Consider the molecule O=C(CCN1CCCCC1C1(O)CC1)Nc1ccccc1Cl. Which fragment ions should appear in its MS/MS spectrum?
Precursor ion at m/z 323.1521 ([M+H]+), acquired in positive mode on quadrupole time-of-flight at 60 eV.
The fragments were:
m/z 67.0554 intensidad 25 [C5H7+]
m/z 77.0393 intensidad 43 [C6H5+]
m/z 79.0552 intensidad 53 [C6H7+]
m/z 81.0706 intensidad 50 [C6H9+]
m/z 83.0503 intensidad 20 [C5H7O+]
m/z 91.0548 intensidad 100 [C7H7+]
m/z 93.0580 intensidad 52 [C6H7N+]
m/z 93.0711 intensidad 26 [C7H9+]
m/z 95.0858 intensidad 55 [C7H11+]
m/z 98.0969 intensidad 66 [C6H12N+]
m/z 126.0112 intensidad 21 [C6H5ClN+]
m/z 128.0266 intensidad 29 [C6H7ClN+]
